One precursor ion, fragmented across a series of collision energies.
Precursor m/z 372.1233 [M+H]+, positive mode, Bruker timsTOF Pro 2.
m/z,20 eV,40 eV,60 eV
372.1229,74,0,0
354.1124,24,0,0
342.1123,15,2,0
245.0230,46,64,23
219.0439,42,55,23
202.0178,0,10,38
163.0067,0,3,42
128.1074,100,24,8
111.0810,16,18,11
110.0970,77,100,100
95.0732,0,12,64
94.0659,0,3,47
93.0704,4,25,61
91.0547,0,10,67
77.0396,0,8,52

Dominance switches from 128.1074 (C7H14NO+) to 110.0970 (C7H12N+) across the collision energy range.
{"fragments": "354.1124 C18H17ClN5O+, 342.1123 C17H17ClN5O+, 245.0230 C11H6ClN4O+, 202.0178 C10H5ClN3+, 128.1074 C7H14NO+, 111.0810 C7H11O+, 110.0970 C7H12N+, 95.0732 C6H9N+", "formula": "C18H18ClN5O2", "smiles": "CC1(C)OCC2CC21NC(=O)Nc1ccn(-c2ccc(Cl)cc2C#N)n1"}
